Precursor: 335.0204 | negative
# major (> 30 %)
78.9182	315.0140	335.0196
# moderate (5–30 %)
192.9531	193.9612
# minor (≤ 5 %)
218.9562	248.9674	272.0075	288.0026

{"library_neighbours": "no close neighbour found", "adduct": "[M-H]-", "neutral_mass": "336.0274", "formula": "C15H14BrFN2O", "groups": "amide; benzene ring; indole; aryl bromide", "smiles": "O=C(c1cc2ccc(Br)cc2[nH]1)N1CC(F)(C2CC2)C1", "instrument": "Bruker timsTOF Pro 2", "collision_energy": "stepped 20/40/60 eV", "ccs": "170.8"}
